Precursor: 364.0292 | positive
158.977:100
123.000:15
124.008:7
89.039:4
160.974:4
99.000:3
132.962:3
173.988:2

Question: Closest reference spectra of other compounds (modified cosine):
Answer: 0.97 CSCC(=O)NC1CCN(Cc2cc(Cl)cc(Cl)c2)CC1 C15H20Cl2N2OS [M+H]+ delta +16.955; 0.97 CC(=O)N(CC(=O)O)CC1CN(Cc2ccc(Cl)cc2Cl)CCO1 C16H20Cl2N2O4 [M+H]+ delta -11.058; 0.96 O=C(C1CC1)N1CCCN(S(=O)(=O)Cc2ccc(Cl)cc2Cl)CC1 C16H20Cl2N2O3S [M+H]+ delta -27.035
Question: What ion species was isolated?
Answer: [M+H]+
Question: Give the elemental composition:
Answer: C13H15Cl2N3O3S
Question: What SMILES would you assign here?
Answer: CC(C)(C)c1nc(NS(=O)(=O)Cc2ccc(Cl)cc2Cl)no1
Question: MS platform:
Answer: Bruker timsTOF Pro 2
Question: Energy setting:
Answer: 60 eV
Question: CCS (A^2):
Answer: 169.6
